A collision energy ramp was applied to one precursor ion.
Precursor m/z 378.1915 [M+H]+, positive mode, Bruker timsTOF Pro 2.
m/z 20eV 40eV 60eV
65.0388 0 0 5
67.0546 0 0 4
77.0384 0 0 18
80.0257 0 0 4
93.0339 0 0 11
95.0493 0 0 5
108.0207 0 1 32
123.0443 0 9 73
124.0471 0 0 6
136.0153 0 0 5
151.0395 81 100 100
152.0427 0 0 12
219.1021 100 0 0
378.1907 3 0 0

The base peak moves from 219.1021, C13H15O3+, at the lowest energy to 151.0395, C8H7O3+, at the highest.
- Formula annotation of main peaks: 219.1021 C13H15O3+, 151.0395 C8H7O3+, 123.0443 C7H7O2+, 108.0207 C6H4O2+, 93.0339 C6H5O+, 77.0384 C6H5+
- Which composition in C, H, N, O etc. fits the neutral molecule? C20H27NO6
- 2D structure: O(C)c1cc(C(=O)N(CC(=O)O)C2CCOCC2)ccc1OC1CCCC1
